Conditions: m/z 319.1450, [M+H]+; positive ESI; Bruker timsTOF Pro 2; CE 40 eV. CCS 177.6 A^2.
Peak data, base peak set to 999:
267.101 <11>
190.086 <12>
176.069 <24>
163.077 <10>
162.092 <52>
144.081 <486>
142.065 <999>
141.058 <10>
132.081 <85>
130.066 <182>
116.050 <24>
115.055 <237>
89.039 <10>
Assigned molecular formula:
C20H18N2O2
Which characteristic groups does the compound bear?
carboxylic acid, tertiary amine, benzene ring, pyridine
Translate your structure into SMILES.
O=C(O)C1Cc2ccccc2CN1Cc1cncc2ccccc12
Best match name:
2-[(isoquinolin-4-yl)methyl]-1,2,3,4-tetrahydroisoquinoline-3-carboxylic acid
